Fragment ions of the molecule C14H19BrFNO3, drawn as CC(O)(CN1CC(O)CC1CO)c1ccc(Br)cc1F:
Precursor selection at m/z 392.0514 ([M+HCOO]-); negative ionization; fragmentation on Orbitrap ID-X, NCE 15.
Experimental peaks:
```
44.9977 / 1000
172.0972 / 117 <C8H14NO3->
346.0450 / 52 <C14H18BrFNO3->
```
